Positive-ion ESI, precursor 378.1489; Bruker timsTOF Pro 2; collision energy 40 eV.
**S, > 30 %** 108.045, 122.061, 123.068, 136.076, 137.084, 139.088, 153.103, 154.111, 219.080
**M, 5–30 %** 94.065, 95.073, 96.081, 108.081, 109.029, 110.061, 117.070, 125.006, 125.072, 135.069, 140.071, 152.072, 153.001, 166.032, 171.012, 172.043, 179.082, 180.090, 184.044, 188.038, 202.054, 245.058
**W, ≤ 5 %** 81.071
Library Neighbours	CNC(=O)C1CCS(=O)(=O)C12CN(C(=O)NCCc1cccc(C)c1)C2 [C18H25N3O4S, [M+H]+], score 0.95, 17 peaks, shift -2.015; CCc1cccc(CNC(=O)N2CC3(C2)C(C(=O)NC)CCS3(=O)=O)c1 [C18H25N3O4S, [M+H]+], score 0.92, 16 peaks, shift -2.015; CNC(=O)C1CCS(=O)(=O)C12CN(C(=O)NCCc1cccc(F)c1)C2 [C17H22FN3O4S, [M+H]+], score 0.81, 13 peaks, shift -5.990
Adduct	[M+H]+
Neutral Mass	377.1409
Candidate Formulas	C18H23N3O4S (+1.8 ppm), C21H19F4NO (+3.6 ppm), C11H26ClFN5O4P (+5.6 ppm), C24H18F3N (+6.6 ppm), C14H25FN5O2PS (-9.1 ppm); 99 CHNOPSFCl formulas within 10 ppm
Formula	C18H23N3O4S
Smiles	CNC(=O)C1CCS(=O)(=O)C12CN(C(=O)NC1Cc3ccccc3C1)C2
